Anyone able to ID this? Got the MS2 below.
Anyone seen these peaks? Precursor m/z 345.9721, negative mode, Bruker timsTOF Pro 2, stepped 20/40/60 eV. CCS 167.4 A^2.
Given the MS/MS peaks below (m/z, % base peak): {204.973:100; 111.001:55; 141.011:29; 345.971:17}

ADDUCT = [M-H]-
FORMULA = C13H11Cl2NO4S
SMILES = COc1ccc(Cl)cc1S(=O)(=O)Nc1cc(Cl)ccc1O
